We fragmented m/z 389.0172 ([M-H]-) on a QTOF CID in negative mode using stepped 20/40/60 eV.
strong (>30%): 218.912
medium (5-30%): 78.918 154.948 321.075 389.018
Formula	C14H19BrN2O4S
Groups	carboxylic acid, tertiary amine, sulfonamide, benzene ring, piperazine, aryl bromide
Smiles	CC(C)N1CCN(S(=O)(=O)c2ccc(C(=O)O)cc2Br)CC1
Name	3-bromo-4-{[4-(propan-2-yl)piperazin-1-yl]sulfonyl}benzoic acid
